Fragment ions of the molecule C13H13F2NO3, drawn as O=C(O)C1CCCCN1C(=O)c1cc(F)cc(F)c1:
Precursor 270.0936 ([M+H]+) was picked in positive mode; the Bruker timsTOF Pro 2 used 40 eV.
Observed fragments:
++ 5 to 30%	84.081 [C5H10N+]
+++ over 30%	113.021 [C6H3F2+], 141.015 [C7H3F2O+]
CCS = 155.5
